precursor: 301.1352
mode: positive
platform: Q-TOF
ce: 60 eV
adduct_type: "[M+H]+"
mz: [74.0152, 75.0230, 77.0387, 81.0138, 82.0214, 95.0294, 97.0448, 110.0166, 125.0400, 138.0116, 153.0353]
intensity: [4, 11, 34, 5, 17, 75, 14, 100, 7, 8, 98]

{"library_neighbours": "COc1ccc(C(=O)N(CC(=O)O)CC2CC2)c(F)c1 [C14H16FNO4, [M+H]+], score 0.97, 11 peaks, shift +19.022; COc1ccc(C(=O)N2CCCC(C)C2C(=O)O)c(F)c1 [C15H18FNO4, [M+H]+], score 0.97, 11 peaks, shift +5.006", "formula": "C17H17FN2O2", "fragments": "153.0353 C8H6FO2+, 138.0116 C7H3FO2+, 110.0166 C6H3FO+, 97.0448 C6H6F+, 95.0294 C6H4F+, 82.0214 C5H3F+, 77.0387 C6H5+, 75.0230 C6H3+", "smiles": "COc1ccc(C(=O)N(Cc2ccccn2)C2CC2)c(F)c1"}
